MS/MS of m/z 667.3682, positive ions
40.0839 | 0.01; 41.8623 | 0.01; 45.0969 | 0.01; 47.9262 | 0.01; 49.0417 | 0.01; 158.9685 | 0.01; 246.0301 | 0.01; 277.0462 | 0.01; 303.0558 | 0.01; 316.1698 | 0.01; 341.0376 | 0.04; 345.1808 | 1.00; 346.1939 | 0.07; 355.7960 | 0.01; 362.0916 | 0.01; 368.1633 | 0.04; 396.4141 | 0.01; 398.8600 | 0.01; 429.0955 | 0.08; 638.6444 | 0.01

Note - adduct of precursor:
[2M+Na]+
Elemental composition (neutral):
C17H26N2O4
Which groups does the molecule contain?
alcohol, methoxy, urea, benzene ring, piperidine
Structure, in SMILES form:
C1CN(C(=O)NCC(C)Oc2ccc(OC)cc2)CC(C)(O)C1
Instrument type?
Bruker timsTOF Pro 2
Which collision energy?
20 eV
Collision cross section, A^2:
241.7
